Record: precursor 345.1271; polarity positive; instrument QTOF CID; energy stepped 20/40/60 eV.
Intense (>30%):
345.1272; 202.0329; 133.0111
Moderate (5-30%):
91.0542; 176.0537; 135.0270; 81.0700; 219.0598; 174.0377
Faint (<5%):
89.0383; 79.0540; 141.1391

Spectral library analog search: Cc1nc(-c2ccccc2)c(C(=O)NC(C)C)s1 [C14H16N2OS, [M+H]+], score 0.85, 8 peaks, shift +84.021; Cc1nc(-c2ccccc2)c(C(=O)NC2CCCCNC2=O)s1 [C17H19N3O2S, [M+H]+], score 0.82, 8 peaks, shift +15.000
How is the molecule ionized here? [M+H]+
Elemental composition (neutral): C18H20N2O3S
Molecular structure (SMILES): Cc1nc(-c2ccccc2)c(C(=O)NC2CCC(C(=O)O)CC2)s1
Compound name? 4-(2-methyl-4-phenyl-1,3-thiazole-5-amido)cyclohexane-1-carboxylic acid
